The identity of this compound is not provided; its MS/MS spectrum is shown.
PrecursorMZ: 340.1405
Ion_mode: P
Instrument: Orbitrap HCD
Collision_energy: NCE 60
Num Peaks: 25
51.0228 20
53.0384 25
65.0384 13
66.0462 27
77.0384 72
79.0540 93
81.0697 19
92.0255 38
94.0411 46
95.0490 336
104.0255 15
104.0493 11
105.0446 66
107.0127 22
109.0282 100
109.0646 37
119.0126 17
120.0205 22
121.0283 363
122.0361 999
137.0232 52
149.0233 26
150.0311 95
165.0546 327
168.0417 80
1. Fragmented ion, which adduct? [M+H]+
2. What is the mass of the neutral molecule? 339.1331
3. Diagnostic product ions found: 77.0384 = phenyl
4. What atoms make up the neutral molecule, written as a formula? C17H17N5O3
5. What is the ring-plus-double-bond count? 12
6. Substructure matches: amide; methoxy; benzene ring
7. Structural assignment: COc1cccc(C(=O)Nc2ccc(C)c(-n3cnnn3)c2)c1OC
